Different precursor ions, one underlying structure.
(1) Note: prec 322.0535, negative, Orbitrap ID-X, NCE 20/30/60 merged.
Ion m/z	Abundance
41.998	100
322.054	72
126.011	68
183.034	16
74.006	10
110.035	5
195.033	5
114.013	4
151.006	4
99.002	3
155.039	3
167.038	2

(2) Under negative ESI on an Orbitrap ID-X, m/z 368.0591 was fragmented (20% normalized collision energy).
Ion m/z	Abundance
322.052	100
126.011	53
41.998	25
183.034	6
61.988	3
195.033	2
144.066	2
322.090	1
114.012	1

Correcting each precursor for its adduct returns 323.0608 from 322.0535 as [M-H]-, 323.0609 from 368.0591 as [M+HCOO]-.
formula	C13H14ClN5OS
fragments	from the [M+HCOO]- precursor, 322.052 C13H13ClN5OS-; 183.034 C8H8ClN2O-; 41.998 CNO-
smiles	Cc1nnc(N2CC(NC(=O)Nc3cccc(Cl)c3)C2)s1
